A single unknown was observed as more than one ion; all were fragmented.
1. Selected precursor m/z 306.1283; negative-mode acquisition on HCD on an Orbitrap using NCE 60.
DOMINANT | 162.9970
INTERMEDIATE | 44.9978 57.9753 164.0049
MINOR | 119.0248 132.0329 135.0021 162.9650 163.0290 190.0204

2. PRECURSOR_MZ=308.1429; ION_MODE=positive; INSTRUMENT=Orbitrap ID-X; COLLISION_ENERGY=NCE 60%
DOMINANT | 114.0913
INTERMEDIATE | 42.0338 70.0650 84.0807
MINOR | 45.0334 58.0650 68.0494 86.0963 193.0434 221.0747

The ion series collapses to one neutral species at 307.1356 from 306.1283 as [M-H]-; 307.1356 from 308.1429 as [M+H]+.
Elemental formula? C15H21N3O2S. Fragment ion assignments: from the [M+H]+ precursor, 114.0913 C6H12NO+, 84.0807 C5H10N+, 70.0650 C4H8N+, 42.0338 C2H4N+. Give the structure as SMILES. CCOc1ccc2nc(SCCN3CCOCC3)[nH]c2c1. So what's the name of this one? Fabomotizole.
